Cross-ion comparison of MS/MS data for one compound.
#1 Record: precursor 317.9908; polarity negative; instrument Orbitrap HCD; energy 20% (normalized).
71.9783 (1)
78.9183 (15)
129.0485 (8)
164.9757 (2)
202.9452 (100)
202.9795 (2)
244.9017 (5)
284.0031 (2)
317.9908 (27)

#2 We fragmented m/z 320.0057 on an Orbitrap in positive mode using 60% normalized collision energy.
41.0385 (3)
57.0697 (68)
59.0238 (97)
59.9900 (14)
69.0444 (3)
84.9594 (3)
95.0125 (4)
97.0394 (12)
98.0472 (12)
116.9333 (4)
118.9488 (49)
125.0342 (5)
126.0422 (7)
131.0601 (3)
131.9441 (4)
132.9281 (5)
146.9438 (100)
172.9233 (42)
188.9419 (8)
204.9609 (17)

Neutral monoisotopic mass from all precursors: 318.9981 from 317.9908 as [M-H]-, 318.9984 from 320.0057 as [M+H]+.
Formula	C10H14BrN3O2S
Fragments	from the [M-H]- precursor, 244.9017 C6H2BrN2O2S-, 202.9452 C5H4BrN2O2-, 129.0485 C5H9N2S-, 78.9183 Br-
Smiles	CC(C)CNC(=S)NNC(=O)c1ccc(Br)o1
